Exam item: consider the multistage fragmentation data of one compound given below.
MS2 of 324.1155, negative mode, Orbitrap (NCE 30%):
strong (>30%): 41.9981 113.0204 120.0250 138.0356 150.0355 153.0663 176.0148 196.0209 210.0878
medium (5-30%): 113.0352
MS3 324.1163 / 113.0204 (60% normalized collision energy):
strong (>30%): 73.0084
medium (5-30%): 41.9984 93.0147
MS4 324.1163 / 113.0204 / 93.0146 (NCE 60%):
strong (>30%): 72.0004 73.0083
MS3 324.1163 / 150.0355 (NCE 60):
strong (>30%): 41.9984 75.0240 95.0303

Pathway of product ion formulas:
C15H16F2N3O3-, minus C9H13N3O3 gives C6H3F2-, minus FH gives C6H2F-
Q: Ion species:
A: [M-H]-
Q: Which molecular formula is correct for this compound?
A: C15H17F2N3O3
Q: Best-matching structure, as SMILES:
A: c1cc(F)cc(F)c1C(=O)NCC(=O)N1CC(=O)N(C)C(C)C1
